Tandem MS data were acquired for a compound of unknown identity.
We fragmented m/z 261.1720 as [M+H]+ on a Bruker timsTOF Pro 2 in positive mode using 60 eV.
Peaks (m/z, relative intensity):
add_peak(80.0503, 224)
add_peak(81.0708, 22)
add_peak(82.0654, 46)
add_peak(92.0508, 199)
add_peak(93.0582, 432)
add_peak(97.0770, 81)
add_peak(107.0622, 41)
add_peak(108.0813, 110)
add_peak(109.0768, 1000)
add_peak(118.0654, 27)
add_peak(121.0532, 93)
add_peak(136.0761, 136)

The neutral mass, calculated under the [M+H]+ assumption, is 261.1720 - 1.0073 = 260.1647 Da.
Considering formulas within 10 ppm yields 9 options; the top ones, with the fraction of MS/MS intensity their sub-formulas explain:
C11H21FN4O2 -0.5 ppm, 93%
C12H25N2O2P -2.5 ppm, 85%
C14H20N4O +3.9 ppm, 98%
C7H17FN10 +9.8 ppm, 94%
Consensus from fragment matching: C14H20N4O (+3.9 ppm error, RDBE 7).
Observed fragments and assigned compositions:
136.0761 C8H10NO+, loss of C6H11N3
109.0768 C6H9N2+, loss of C8H12N2O
108.0813 C7H10N+, loss of C7H11N3O
107.0622 C6H7N2+, loss of C8H14N2O
97.0770 C5H9N2+, loss of C9H12N2O
93.0582 C6H7N+, loss of C8H14N3O
92.0508 C6H6N+, loss of C8H15N3O
80.0503 C5H6N+, loss of C9H15N3O
Explained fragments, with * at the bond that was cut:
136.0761 *C(=O)c1cc[nH]c1C(C)C
109.0768 *Cc1cnn(C)c1C
108.0813 *c1cc[nH]c1C(C)C
107.0622 *Cc1cnn(C)c1C
Match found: C14H20N4O / Cc1c(CNC(=O)c2cc[nH]c2C(C)C)cnn1C
